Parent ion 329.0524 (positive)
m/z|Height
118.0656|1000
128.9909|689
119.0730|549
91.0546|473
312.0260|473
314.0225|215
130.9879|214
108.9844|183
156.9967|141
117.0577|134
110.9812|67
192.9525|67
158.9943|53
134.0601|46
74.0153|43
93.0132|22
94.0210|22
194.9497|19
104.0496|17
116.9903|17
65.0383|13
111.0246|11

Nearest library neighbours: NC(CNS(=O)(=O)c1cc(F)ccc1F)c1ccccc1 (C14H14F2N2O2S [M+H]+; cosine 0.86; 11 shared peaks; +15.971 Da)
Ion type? [M+H]+
exact_mass_neutral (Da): 328.0449
Anyone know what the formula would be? C14H14ClFN2O2S
Are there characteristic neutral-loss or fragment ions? 91.0546 = benzyl/tropylium
Molecular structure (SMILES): O=S(=O)(NCC(N)c1ccccc1)c1cc(F)ccc1Cl
Instrument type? Bruker timsTOF Pro 2
Collision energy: stepped 20/40/60 eV
Collision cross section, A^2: 173.2
